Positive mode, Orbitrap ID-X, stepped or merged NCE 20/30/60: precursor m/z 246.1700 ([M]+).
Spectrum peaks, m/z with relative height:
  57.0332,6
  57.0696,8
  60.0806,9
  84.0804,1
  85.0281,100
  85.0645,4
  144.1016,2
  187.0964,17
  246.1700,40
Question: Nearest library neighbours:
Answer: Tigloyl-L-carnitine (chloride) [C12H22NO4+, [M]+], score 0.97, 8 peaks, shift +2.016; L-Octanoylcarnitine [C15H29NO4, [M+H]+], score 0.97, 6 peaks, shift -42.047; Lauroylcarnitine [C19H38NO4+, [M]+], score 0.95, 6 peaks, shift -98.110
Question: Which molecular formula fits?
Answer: C12H24NO4+
Question: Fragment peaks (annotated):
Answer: 187.0964 C9H15O4+; 85.0645 C5H9O+; 85.0281 C4H5O2+; 60.0806 C3H10N+; 57.0696 C4H9+; 57.0332 C3H5O+
Question: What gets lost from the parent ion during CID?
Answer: C3H9N (trimethylamine) to 187.0964
Question: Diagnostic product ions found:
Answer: 85.0281 = acylcarnitine marker, 60.0806 = protonated trimethylamine, 57.0696 = butyl cation
Question: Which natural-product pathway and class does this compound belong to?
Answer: Fatty acids / Fatty esters / Fatty acyl carnitines
Question: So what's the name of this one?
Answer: isovaleryl-l-carnitine
Question: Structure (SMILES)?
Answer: O(C(=O)CC(C)C)C(CC(=O)O)C[N+](C)(C)C
Question: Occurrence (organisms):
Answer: Panax ginseng
